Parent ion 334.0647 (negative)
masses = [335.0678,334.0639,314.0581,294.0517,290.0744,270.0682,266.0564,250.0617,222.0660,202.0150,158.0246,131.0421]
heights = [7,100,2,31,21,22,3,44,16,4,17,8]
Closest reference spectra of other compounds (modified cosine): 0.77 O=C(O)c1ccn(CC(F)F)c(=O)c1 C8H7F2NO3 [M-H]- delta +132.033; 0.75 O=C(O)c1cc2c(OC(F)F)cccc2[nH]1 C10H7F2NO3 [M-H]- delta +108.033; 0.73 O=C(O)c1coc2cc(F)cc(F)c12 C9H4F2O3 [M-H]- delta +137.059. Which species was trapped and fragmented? [M-H]-. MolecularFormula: C15H11F2N3O4. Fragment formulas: 294.0517 C15H8N3O4-; 290.0744 C14H10F2N3O2-; 270.0682 C14H9FN3O2-; 250.0617 C14H8N3O2-; 222.0660 C13H8N3O-; 202.0150 C10H4NO4-; 158.0246 C9H4NO2-; 131.0421 C5H5F2N2-. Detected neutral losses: CO2 (carbon dioxide) to 290.0744. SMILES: Cn1ncc(C(=O)Nc2ccc3oc(C(=O)O)cc3c2)c1C(F)F. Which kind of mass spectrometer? Bruker timsTOF Pro 2. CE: 20 eV. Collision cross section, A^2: 196.2.
